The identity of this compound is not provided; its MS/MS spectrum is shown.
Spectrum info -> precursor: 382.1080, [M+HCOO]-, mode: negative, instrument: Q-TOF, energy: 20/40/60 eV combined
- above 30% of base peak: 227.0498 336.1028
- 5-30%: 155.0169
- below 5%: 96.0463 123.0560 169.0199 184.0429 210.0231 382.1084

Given [M+HCOO]-, one obtains M = 382.1080 - 44.9982 = 337.1098 Da.
Taking C15H19N3O4S from the 67 candidates at 10 ppm (+0.5 ppm error, RDBE 8).
Breaking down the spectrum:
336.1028 C15H18N3O4S-, loss of formic acid from the adduct (CH2O2)
227.0498 C9H11N2O3S-, loss of C7H9NO3
155.0169 C7H7O2S-, loss of C9H13N3O4
Result: 3-[(3,5-dimethyl-1,2-oxazol-4-yl)methyl]-1-[(4-methanesulfonylphenyl)methyl]urea | C15H19N3O4S | S(C)(=O)(=O)c1ccc(CNC(=O)NCc2c(C)noc2C)cc1
